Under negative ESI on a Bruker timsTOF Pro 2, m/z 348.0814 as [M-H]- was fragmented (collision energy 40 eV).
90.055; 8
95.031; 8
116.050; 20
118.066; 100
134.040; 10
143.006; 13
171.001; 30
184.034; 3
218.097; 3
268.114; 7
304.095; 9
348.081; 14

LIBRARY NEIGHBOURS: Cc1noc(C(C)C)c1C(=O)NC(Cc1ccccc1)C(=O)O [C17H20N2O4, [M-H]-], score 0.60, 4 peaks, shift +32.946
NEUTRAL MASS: 349.0881
FORMULA: C18H17ClFNO3
PRECURSOR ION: C18H16ClFNO3-
RDBE: 10
GROUPS: carboxylic acid; tertiary amine; benzene ring; morpholine; aryl fluoride; aryl chloride
SMILES: O=C(O)c1ccc(CN2CCOC(c3ccc(F)c(Cl)c3)C2)cc1
